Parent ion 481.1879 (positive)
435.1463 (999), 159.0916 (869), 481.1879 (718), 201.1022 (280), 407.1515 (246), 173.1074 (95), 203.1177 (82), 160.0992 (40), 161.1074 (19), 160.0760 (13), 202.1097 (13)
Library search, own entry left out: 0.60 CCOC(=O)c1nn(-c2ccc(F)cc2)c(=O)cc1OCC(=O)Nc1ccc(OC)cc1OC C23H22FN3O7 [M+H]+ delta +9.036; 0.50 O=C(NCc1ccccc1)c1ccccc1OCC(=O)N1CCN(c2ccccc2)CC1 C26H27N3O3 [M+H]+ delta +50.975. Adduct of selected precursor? [M+H]+. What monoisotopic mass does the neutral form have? 480.1809. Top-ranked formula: C25H25FN4O5. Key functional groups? ester; amide; aniline nitrogen; benzene ring; piperazine; aryl fluoride. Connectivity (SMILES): CCOC(=O)c1nn(-c2ccc(F)cc2)c(=O)cc1OCC(=O)N1CCN(c2ccccc2)CC1. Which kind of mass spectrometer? Orbitrap ID-X. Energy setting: NCE 20.
